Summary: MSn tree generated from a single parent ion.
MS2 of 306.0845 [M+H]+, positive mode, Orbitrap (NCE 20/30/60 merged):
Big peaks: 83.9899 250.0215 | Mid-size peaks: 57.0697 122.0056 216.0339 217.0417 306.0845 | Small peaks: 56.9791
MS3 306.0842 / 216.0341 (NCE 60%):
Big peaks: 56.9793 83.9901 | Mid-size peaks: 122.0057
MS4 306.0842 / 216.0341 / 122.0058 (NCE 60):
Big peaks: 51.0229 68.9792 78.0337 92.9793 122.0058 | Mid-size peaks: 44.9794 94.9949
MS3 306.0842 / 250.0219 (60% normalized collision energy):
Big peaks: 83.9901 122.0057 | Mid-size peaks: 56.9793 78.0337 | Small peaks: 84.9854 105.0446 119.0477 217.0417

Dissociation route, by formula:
C13H16N5S2+, minus C4H10S gives C9H6N5S+
C13H16N5S2+, minus C4H8 gives C9H8N5S2+
FORMULA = C13H15N5S2
SMILES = CC(C)(C)SCc1nnc2sc(-c3cccnc3)nn12
